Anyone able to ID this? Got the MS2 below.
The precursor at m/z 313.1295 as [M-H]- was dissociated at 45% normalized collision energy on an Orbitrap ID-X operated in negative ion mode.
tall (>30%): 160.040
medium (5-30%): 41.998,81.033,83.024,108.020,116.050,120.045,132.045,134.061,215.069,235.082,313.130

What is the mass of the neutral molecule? 314.1379. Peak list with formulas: 160.040 C9H6NO2-, 134.061 C8H8NO-, 120.045 C7H6NO-, 116.050 C8H6N-, 108.020 C4H2N3O-. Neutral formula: C16H18N4O3. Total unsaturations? 10. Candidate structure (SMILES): O=C(CNC(=O)c1ccccc1)Nc1cnn(C2CCOC2)c1.
